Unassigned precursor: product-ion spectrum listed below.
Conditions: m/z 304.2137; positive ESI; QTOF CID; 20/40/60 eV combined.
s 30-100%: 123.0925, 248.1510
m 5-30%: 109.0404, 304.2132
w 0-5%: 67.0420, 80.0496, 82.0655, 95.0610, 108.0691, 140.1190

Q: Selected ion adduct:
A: [M+H]+
Q: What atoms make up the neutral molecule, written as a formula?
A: C16H25N5O
Q: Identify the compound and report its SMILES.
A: Cc1n[nH]c(C)c1CCNC(=O)c1cc(C)n(C(C)(C)C)n1
